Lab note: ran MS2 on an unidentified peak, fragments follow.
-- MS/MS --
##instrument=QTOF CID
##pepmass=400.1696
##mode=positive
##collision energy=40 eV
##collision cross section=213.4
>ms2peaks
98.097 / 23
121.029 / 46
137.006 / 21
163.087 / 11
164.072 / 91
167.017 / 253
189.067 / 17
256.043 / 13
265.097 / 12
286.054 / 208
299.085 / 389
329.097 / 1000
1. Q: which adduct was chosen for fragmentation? [M+H]+
2. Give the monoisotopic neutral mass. 399.1617
3. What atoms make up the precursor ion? C21H26N3O3S+
4. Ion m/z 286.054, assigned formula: C15H12NO3S+
5. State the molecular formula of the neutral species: C21H25N3O3S
6. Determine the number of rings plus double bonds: 11
7. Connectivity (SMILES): O=C(NCCN1CCCC1)c1ccc(NC(=O)c2cc3c(s2)CCOC3)cc1
8. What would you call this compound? N-(4-{[2-(pyrrolidin-1-yl)ethyl]carbamoyl}phenyl)-4H,6H,7H-thieno[3,2-c]pyran-2-carboxamide
